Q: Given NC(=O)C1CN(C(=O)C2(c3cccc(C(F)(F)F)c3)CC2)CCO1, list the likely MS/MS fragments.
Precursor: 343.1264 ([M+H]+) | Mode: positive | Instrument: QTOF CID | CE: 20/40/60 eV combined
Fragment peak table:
101.1075:5 115.0549:7 116.0623:15[C9H8+] 126.0921:3[C7H12NO+] 127.0864:5[C6H11N2O+] 145.0458:16 164.0442:8 165.0515:68[C10H7F2+] 169.1344:29 183.0418:3[C10H6F3+] 185.0577:100[C10H8F3+] 213.0527:34[C11H8F3O+] 275.1210:3 295.1260:3 298.1070:3[C15H15F3NO2+] 343.1272:29[C16H18F3N2O3+]
Ion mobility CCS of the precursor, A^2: 170.8
